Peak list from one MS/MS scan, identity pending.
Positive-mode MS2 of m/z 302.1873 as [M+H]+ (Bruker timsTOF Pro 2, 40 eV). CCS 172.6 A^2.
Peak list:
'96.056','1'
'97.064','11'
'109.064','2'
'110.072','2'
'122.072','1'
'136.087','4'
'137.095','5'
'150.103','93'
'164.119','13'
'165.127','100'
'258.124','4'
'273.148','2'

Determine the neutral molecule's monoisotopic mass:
301.1790
What's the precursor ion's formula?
C17H24N3O2+
Main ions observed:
164.119 C9H14N3+, 150.103 C8H12N3+, 97.064 C6H9O+
m/z 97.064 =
C6H9O+
What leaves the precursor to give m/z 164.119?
C8H10O2
What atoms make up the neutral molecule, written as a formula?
C17H23N3O2
Unsaturation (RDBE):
8
Key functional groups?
benzene ring
Annotated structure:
CCOc1ccccc1OCc1nnc2n1CC(C)(C)CC2
